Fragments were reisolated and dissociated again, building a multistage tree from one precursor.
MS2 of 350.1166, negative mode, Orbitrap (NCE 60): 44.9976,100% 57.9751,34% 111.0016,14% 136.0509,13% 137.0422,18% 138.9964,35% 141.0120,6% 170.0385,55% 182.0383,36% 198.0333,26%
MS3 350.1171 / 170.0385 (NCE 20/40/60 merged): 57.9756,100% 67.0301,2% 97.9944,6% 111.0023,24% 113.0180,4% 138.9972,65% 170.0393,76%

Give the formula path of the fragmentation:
C16H20N3O4S-, minus C10H12O3 gives C6H8N3OS-
In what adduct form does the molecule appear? [M+HCOO]-
What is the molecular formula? C15H19N3O2S
SMILES: CNC(=O)Cn1c(CO)cnc1SCc1ccccc1C
